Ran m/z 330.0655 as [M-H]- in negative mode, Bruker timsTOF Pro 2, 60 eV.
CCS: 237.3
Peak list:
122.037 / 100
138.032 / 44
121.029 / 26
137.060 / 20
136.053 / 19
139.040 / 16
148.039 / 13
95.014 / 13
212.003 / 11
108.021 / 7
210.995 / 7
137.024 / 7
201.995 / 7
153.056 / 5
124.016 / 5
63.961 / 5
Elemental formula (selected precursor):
C13H16NO7S-
Peak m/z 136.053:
C8H8O2-
Composition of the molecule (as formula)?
C13H17NO7S
Annotation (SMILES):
COc1cc(OC)cc(S(=O)(=O)N2CCOCC2C(=O)O)c1
